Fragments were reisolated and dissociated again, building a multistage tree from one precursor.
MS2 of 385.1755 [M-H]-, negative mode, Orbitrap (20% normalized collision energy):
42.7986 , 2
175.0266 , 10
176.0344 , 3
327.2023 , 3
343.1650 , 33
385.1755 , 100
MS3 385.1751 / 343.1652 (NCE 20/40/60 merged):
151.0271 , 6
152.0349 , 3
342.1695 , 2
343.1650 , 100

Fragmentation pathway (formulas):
C21H25N2O5-, minus C2H2O gives C19H23N2O4-
1. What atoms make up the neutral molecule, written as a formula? C21H26N2O5
2. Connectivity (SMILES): COc1ccc(CC(C)(C)NCC(O)c2cc(O)cc3c2OCC(=O)N3)cc1
3. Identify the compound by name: Olodaterol
